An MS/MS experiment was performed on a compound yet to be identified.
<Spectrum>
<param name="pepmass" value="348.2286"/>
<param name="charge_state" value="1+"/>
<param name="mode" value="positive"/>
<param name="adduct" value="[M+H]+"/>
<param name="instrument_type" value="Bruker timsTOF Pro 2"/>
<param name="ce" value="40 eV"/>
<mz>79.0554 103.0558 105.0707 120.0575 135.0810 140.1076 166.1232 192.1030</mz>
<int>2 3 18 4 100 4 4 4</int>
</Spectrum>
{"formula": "C19H29N3O3", "smiles": "COc1ccccc1CCN(C)C(=O)NC1CCC(C(=O)NC)CC1"}
